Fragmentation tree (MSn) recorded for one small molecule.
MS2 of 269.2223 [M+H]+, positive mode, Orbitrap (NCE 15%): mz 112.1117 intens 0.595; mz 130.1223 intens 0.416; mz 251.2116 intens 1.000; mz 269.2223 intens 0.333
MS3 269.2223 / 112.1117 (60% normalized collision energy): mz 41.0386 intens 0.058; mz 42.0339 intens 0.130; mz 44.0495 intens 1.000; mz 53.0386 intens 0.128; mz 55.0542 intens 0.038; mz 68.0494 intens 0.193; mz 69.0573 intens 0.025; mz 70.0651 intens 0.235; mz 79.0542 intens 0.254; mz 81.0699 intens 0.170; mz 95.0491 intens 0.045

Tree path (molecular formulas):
C15H29N2O2+, minus C8H15NO2 gives C7H14N+
Formula: C15H28N2O2
Smiles: CN(CC1(O)CCCC1)C(=O)NC1CCCCCC1
